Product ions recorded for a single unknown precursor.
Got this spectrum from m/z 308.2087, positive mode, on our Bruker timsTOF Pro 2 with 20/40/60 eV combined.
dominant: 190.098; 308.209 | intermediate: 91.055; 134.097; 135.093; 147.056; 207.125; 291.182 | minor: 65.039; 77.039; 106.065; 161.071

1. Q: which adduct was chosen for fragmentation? [M+H]+
2. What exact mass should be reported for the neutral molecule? 307.2008
3. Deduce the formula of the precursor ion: C15H26N5O2+
4. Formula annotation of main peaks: 291.182 C15H23N4O2+; 207.125 C10H15N4O+; 190.098 C10H12N3O+
5. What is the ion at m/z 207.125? C10H15N4O+
6. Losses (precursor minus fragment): H3N (ammonia) to 291.182
7. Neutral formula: C15H25N5O2
8. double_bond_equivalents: 6
9. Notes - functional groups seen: amide; tertiary amine; piperidine; pyrazole
10. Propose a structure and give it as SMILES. c1(C(N)=O)cc(C2CCCN(CC(=O)NC(C)CC)C2)n[nH]1
